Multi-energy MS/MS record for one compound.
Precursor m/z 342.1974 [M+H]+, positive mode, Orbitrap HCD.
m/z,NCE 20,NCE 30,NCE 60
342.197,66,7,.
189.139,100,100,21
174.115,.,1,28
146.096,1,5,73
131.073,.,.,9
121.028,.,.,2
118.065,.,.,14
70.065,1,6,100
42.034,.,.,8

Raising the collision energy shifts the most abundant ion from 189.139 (C12H17N2+) to 70.065 (C4H8N+).
- Which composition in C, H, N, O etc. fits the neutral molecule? C20H24FN3O
- Common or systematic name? N-(4-fluorophenyl)-3-[4-(2-methylphenyl)piperazin-1-yl]propanamide
- What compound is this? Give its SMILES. Cc1ccccc1N1CCN(CCC(=O)Nc2ccc(F)cc2)CC1
